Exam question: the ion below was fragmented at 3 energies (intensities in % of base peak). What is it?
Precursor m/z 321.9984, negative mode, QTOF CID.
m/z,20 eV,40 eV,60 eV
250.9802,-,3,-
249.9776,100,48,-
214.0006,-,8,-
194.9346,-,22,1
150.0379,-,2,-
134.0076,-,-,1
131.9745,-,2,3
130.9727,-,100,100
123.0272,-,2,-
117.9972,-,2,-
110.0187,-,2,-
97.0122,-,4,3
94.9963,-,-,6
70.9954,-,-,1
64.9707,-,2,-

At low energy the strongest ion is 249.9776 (C8H9ClNO2S2-), but at high energy 130.9727 (C5H4ClS-) outgrows it.
Question: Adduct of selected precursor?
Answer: [M-H]-
Question: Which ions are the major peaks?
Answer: 249.9776 C8H9ClNO2S2-, 194.9346 C5H4ClO2S2-, 130.9727 C5H4ClS-
Question: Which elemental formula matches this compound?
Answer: C11H14ClNO4S2
Question: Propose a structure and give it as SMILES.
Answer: Cc1cc(S(=O)(=O)N(CCC(=O)O)C2CC2)sc1Cl
